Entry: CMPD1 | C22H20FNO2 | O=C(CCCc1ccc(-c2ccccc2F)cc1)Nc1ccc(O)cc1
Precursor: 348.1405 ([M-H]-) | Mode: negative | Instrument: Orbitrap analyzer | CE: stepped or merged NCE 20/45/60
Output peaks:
mass: 107.0372 | relInt: 48
mass: 108.0451 | relInt: 21
mass: 134.0246 | relInt: 3
mass: 286.1225 | relInt: 6
mass: 328.1330 | relInt: 3
mass: 348.1388 | relInt: 100
